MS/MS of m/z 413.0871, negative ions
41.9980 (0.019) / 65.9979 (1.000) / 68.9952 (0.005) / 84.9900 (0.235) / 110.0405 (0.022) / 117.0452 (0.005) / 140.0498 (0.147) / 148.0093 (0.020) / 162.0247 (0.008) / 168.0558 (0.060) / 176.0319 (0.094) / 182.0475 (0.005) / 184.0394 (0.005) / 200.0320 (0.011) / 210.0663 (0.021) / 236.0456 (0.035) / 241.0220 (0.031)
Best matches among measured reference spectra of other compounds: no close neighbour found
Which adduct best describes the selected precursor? [M-H]-
Neutral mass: 414.0940
Possible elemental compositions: C20H13F3N4O3 (+1.0 ppm), C10H20ClFN10OS2 (+2.0 ppm), C11H18F3N8O2PS (-4.7 ppm); 128 CHNOPSFCl formulas within 5 ppm
Formula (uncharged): C20H13F3N4O3
Write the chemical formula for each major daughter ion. 236.0456 C13H6N3O2-; 84.9900 CF3O-; 65.9979 C3NO-
Enter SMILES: O=C(Cc1nnc(-c2ccc3ncccc3c2)o1)Nc1ccc(OC(F)(F)F)cc1
MS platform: Orbitrap ID-X
Collision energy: NCE 60%
